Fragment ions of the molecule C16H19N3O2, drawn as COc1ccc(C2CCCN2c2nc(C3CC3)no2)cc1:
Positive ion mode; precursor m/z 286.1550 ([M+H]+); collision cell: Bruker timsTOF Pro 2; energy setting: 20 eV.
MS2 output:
**High [>30%]** 109.040 / 161.097 / 178.098 / 286.155
**Mid [5-30%]** 83.061 / 135.045 / 176.107 / 204.103
CCS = 163.3
